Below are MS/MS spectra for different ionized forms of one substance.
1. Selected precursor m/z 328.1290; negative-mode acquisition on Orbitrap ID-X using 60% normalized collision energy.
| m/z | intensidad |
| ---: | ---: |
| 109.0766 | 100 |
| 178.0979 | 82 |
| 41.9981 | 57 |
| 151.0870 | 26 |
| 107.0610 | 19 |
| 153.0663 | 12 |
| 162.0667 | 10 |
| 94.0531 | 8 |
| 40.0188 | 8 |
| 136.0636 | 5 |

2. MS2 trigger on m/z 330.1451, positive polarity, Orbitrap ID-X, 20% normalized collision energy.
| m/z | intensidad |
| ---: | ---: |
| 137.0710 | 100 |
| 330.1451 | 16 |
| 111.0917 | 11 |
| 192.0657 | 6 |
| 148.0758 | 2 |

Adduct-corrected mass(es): 329.1363 from 328.1290 as [M-H]-, 329.1378 from 330.1451 as [M+H]+.
- Based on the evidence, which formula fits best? C17H19N3O4
- MS2 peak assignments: from the [M+H]+ precursor, 192.0657 C10H10NO3+, 137.0710 C7H9N2O+, 111.0917 C6H11N2+
- Molecular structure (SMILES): Cc1nn(C)c(C)c1C(=O)N1CCOc2ccccc2C1C(=O)O
